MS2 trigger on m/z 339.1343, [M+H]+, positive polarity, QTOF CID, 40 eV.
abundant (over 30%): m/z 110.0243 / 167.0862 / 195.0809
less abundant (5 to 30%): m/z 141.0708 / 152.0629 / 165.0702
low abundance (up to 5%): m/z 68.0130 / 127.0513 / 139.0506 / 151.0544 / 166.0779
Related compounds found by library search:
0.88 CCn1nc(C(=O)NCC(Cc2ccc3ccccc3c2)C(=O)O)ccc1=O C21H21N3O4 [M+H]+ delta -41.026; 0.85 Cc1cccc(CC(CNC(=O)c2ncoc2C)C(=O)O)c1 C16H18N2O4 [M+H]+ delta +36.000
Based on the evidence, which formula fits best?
C19H18N2O4
Identify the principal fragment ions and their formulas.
195.0809 C14H11O+; 167.0862 C13H11+; 166.0779 C13H10+; 165.0702 C13H9+; 152.0629 C12H8+; 141.0708 C11H9+; 139.0506 C6H7N2O2+; 110.0243 C5H4NO2+
Calculate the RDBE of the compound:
12
Molecular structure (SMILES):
Cc1ocnc1C(=O)NCC(Cc1ccc2ccccc2c1)C(=O)O
State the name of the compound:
3-[(5-methyl-1,3-oxazol-4-yl)formamido]-2-[(naphthalen-2-yl)methyl]propanoic acid
